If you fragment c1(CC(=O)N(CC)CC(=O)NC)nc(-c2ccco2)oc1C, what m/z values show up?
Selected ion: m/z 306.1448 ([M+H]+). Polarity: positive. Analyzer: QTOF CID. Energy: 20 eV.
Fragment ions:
strong (>30%): 247.1082 [C13H15N2O3+] 190.0503 [C10H8NO3+] 275.1032 [C14H15N2O4+]
medium (5-30%): 162.0557 [C9H8NO2+] 117.1028 [C5H13N2O+]
weak (<5%): 205.0979 [C11H13N2O2+] 208.0613 306.1455 [C15H20N3O4+]
CCS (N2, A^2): 166.7
